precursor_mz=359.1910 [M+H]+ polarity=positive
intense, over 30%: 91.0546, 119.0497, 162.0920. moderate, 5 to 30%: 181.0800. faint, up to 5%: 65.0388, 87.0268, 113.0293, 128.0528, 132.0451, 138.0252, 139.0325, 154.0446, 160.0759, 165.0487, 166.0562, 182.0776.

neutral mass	358.1827
candidate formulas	C17H33Cl2FO2 (-1.2 ppm), C9H27FN10S2 (-2.3 ppm), C19H26N4OS (+2.8 ppm); 54 CHNOPSFCl formulas within 10 ppm
formula	C19H26N4OS
fragments	162.0920 C10H12NO+; 119.0497 C8H7O+; 91.0546 C7H7+
diagnostic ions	91.0546 = benzyl/tropylium
groups	amide; tertiary amine; benzene ring; piperazine; thiazole
smiles	CCc1cnc(N2CCN(C(=O)c3ccccc3CN(C)C)CC2)s1
instrument	Bruker timsTOF Pro 2
collision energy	60 eV
ccs	184.1
